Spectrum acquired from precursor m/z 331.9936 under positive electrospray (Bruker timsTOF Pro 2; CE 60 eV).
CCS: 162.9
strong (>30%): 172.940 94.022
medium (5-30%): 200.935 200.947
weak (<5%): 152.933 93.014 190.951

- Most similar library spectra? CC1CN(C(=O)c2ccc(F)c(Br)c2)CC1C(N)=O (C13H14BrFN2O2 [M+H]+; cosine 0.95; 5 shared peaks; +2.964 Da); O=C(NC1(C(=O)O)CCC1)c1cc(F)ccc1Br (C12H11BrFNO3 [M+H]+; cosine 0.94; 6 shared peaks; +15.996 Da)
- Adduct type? [M+H]+
- Molecular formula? C12H11BrFNO4
- SMILES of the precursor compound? O=C(O)C1COCCN1C(=O)c1ccc(Br)c(F)c1
- Assigned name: 4-(4-bromo-3-fluorobenzoyl)morpholine-3-carboxylic acid
